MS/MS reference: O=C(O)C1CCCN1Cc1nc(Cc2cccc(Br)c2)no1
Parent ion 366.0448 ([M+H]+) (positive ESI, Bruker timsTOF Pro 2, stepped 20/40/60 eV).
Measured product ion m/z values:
ms2 <- data.frame(mz_values = c(128.0709, 100.0760, 70.0651),
  intensity_values = c(1000, 519, 171),
  assignment = c("C6H10NO2+", "C5H10NO+", "C4H8N+"))
